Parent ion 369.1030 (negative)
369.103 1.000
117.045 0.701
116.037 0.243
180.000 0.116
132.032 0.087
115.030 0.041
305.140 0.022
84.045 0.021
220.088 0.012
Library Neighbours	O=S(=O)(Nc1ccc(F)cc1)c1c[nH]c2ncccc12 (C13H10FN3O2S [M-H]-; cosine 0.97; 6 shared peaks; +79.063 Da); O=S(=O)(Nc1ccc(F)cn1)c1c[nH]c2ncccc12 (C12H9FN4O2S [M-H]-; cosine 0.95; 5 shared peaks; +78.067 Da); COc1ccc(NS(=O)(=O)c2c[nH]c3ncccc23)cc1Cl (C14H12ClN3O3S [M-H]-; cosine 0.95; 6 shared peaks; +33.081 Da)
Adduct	[M-H]-
Neutral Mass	370.1100
Formula	C18H18N4O3S
Groups	lactam, aniline nitrogen, sulfonamide, benzene ring, pyridine
Smiles	O=C1CCCN1Cc1ccc(NS(=O)(=O)c2c[nH]c3ncccc23)cc1
Instrument	Bruker timsTOF Pro 2
Collision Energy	stepped 20/40/60 eV
Ccs	176.0
